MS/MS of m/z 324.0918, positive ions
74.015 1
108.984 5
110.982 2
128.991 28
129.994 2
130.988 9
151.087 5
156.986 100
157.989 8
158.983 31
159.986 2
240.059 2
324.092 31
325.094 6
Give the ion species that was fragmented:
[M+H]+
Possible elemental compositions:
C15H15ClFN3O2 (+2.6 ppm), C8H17F3N3O5P (-3.9 ppm), C13H23ClNO2PS (-9.4 ppm); 68 CHNOPSFCl formulas within 10 ppm
Neutral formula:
C15H15ClFN3O2
Key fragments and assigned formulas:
156.986 C7H3ClFO+, 128.991 C6H3ClF+, 108.984 C6H2Cl+
Assigned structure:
Cc1noc(C2CCCN(C(=O)c3ccc(Cl)cc3F)C2)n1
Compound:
1-(4-chloro-2-fluorobenzoyl)-3-(3-methyl-1,2,4-oxadiazol-5-yl)piperidine
MS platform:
Bruker timsTOF Pro 2
Which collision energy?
20/40/60 eV combined
CCS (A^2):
167.9
